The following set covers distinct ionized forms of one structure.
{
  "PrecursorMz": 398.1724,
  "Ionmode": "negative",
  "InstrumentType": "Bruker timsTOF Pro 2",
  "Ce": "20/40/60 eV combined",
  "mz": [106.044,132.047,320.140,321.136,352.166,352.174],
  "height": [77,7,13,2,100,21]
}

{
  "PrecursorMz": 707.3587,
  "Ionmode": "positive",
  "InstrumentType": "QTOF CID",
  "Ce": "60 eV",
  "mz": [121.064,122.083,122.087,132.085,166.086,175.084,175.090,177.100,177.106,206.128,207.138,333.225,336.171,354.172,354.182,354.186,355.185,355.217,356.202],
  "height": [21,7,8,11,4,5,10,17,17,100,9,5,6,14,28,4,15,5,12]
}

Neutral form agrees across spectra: 353.1742 from 398.1724 as [M+HCOO]-, 353.1757 from 707.3587 as [2M+H]+.
1. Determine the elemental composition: C20H23N3O3
2. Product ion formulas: from the [M+HCOO]- precursor, 352.166 C20H22N3O3-, 320.140 C19H18N3O2-, 132.047 C8H6NO-
3. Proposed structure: O=C(Cc1ccccc1OC)NCC1CC(=O)N(C)C1c1ccncc1
